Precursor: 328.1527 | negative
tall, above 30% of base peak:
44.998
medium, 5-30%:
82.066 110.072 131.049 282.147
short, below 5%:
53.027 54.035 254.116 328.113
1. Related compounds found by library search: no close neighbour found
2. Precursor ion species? [M+HCOO]-
3. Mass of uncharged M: 283.1545
4. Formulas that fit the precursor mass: C14H17N7 (-0.2 ppm), C10H22FN3O5 (+0.5 ppm), C16H20F3N (-1.0 ppm), C11H26FN3S2 (-2.5 ppm), C11H18FN7O (-4.2 ppm); 9 CHNOPSFCl formulas within 5 ppm
5. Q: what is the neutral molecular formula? C14H17N7
6. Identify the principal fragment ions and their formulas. 282.147 C14H16N7-; 254.116 C12H12N7-; 110.072 C5H8N3-
7. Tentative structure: CCn1nnc(C)c1CNc1cnn(-c2ccccc2)n1
8. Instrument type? Orbitrap ID-X, MSn scans merged into one pseudo-MS2
9. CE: NCE 15/20/40/60 merged
